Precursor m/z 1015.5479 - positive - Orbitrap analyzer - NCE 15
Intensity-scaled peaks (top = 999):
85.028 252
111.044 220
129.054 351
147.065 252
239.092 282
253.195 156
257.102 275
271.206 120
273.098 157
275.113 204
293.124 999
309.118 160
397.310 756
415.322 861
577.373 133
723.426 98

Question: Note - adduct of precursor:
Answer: [M+H]+
Question: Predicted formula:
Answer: C51H82O20
Question: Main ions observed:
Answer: 415.322 C27H43O3+; 397.310 C27H41O2+; 293.124 C12H21O8+; 257.102 C12H17O6+; 147.065 C6H11O4+; 129.054 C6H9O3+; 111.044 C6H7O2+; 85.028 C4H5O2+
Question: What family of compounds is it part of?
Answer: Lipids and lipid-like molecules > Steroids and steroid derivatives
Question: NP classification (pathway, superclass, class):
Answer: Terpenoids / Steroids / Spirostane steroids
Question: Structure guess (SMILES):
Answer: CC1CCC2(OC1)OC1CC3C4CC=C5CC(OC6OC(CO)C(OC7OC(C)C(OC8OC(C)C(O)C(O)C8O)C(O)C7O)C(O)C6OC6OC(C)C(O)C(O)C6O)CCC5(C)C4CCC3(C)C1C2C
Question: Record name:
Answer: Formosanin C
Question: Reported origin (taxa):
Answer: Paris polyphylla, Trachycarpus wagnerianus, Trachycarpus fortunei, Dioscorea japonica and others
